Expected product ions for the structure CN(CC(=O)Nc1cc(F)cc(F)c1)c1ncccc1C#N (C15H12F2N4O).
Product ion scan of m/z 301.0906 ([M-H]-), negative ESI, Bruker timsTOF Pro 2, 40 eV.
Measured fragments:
Mass: 154.0107,134.0038,132.0562,131.0485,128.0312,116.0246,108.0243,103.0301,88.0187
RelativeIntensity: 207,54,1000,274,696,84,55,211,24
label: C7H2F2NO-,C7HFNO-,C7H6N3-,-,C6H4F2N-,C6H2N3-,C6H3FN-,C6H3N2-,C6H2N-
Ion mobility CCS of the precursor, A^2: 181.1
